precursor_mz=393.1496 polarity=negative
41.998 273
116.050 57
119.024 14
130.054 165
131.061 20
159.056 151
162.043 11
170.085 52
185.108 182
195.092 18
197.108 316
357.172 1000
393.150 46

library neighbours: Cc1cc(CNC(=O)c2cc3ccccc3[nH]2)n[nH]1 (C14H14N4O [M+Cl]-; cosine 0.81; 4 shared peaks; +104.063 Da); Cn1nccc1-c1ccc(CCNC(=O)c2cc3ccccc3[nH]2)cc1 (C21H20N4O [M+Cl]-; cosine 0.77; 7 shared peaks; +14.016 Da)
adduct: [M+Cl]-
neutral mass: 358.1794
formula: C22H22N4O
groups: amide; nitrile; benzene ring; piperidine; imidazole
smiles: Cc1cc(C#N)ccc1C(=O)N1CCC(Cc2nc3ccccc3[nH]2)CC1
instrument: Orbitrap ID-X, MSn scans merged into one pseudo-MS2
collision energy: NCE 15/20/40/60 merged
